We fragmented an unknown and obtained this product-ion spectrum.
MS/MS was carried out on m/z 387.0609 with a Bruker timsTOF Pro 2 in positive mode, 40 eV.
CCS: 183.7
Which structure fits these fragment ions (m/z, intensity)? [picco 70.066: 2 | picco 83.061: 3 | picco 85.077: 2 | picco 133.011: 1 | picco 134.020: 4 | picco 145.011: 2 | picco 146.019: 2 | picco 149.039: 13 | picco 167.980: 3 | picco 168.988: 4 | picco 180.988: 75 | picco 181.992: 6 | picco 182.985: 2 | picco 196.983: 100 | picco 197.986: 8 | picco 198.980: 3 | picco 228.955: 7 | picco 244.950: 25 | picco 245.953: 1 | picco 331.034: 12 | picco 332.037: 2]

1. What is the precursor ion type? [M+H]+
2. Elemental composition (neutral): C16H19ClN2O3S2
3. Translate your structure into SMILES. CCC(=O)N1CCC(NS(=O)(=O)c2c(C)sc3ccc(Cl)cc23)C1
